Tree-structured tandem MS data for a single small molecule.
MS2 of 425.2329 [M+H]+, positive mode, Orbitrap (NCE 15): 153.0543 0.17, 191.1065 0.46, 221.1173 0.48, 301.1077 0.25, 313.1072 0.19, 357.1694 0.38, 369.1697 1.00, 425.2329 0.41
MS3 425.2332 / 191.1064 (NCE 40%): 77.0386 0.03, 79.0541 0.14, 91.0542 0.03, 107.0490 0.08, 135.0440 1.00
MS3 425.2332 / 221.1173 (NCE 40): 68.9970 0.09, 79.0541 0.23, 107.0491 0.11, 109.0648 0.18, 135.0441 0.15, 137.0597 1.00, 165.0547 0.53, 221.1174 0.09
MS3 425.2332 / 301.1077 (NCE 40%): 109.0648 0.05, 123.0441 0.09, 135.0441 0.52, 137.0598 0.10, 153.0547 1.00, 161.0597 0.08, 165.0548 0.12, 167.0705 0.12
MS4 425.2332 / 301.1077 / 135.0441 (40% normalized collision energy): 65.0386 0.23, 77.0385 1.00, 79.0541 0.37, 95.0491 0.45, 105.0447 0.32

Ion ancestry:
C26H33O5+, minus C14H18O3 gives C12H15O2+
C26H33O5+, minus C13H16O2 gives C13H17O3+
C26H33O5+, minus C9H16 gives C17H17O5+, minus C9H10O3 gives C8H7O2+
Formula	C26H32O5
Name	Licoricidin
Smiles	COc1c(CC=C(C)C)c(O)cc2c1CC(c1ccc(O)c(CC=C(C)C)c1O)CO2
